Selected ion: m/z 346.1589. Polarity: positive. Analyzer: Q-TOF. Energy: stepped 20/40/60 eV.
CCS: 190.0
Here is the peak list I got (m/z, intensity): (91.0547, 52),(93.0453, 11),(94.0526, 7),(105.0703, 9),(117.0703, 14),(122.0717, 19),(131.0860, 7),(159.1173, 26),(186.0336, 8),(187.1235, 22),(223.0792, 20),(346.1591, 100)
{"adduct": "[M+H]+", "precursor_ion": "C18H24N3O2S+", "formula": "C18H23N3O2S", "rdbe": "9", "smiles": "CN(Cc1cnccn1)S(=O)(=O)c1ccc(C2CCCCC2)cc1", "name": "4-cyclohexyl-N-methyl-N-[(pyrazin-2-yl)methyl]benzene-1-sulfonamide"}
